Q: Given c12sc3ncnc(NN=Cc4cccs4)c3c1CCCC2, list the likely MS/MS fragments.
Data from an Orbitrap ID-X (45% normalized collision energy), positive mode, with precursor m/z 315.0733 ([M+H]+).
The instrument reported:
big peaks (above 30% of base peak): 204.0589 [C10H10N3S+] / 205.0668 [C10H11N3S+]
mid-size peaks (5-30%): 45.0446 [CH5N2+] / 160.0214 [C9H6NS+] / 190.0432 [C9H8N3S+] / 206.0746 [C10H12N3S+] / 231.0701 [C11H11N4S+] / 315.0733 [C15H15N4S2+]
